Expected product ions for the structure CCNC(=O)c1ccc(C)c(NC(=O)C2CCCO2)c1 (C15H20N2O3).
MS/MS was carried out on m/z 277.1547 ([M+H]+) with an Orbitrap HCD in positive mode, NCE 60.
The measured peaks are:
TALL [>30%]: 71.049 [C4H7O+], 108.080 [C7H10N+]. MEDIUM [5-30%]: 41.038 [C3H5+], 43.054 [C3H7+], 44.013 [CH2NO+], 93.057, 106.065 [C7H8N+], 134.060 [C8H8NO+]. SHORT [<5%]: 72.044 [C3H6NO+], 79.054, 91.054 [C7H7+], 117.033 [C8H5O+], 117.057 [C8H7N+], 124.075, 160.039 [C9H6NO2+].
